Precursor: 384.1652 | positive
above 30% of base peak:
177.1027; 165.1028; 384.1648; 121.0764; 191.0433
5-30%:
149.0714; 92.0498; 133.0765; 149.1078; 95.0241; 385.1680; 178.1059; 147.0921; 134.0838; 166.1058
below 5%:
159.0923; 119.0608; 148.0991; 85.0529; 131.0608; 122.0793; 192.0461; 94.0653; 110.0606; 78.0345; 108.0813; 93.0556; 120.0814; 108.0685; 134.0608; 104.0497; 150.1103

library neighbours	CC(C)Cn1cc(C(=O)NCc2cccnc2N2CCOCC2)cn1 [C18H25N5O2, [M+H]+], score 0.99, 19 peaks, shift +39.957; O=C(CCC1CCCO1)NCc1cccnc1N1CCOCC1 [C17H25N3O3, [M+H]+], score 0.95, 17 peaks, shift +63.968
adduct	[M+H]+
neutral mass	383.1569
candidate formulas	C11H26Cl2F3N7 (+0.1 ppm), C20H22FN5S (-0.2 ppm), C17H20F3N5O2 (+2.6 ppm), C12H27ClN7O3P (-5.8 ppm); 85 CHNOPSFCl formulas within 10 ppm
formula	C17H20F3N5O2
precursor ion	C17H21F3N5O2+
smiles	O=C(NCc1cccnc1N1CCOCC1)c1cnn(CCC(F)(F)F)c1
instrument	Bruker timsTOF Pro 2
collision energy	20/40/60 eV combined
ccs	192.6
